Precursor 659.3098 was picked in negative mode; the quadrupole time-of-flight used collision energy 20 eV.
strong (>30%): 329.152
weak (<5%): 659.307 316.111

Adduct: [2M-H]-
Formula: C18H22N2O4
